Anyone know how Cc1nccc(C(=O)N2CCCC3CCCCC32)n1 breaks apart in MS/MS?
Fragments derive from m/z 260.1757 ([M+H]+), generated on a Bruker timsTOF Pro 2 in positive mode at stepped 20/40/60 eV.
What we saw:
+++ (over 30%): 260.176 [C15H22N3O+]
++ (5 to 30%): 93.045 [C5H5N2+] 150.067 [C7H8N3O+] 81.071 [C6H9+] 138.067 [C6H8N3O+] 123.117 [C9H15+] 79.055 [C6H7+] 242.166 [C15H20N3+]
+ (up to 5%): 121.041 [C6H5N2O+] 95.086 [C7H11+]
Collision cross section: 159.6
